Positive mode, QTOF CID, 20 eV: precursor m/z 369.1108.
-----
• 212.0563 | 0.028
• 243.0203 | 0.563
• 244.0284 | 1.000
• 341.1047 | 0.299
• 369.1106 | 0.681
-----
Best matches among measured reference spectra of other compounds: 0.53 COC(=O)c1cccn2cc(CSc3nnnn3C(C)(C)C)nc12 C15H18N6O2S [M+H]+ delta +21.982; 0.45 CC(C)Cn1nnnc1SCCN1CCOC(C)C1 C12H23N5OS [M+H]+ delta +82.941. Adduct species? [M+Na]+. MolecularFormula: C15H18N6O2S. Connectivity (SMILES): COC(=O)c1cccn2cc(CSc3nnnn3CC(C)C)nc12.
